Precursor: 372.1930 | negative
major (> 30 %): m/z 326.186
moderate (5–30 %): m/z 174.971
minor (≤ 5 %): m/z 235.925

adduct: [M+HCOO]-
neutral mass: 327.1947
candidate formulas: C19H25N3O2 (+0.4 ppm), C16H29ClF3N (+2.2 ppm), C14H26ClN7 (+3.0 ppm); 13 CHNOPSFCl formulas within 5 ppm
formula: C19H25N3O2
precursor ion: C20H26N3O4-
fragments: 326.186 C19H24N3O2-
instrument: Orbitrap ID-X
collision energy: 15% (normalized)
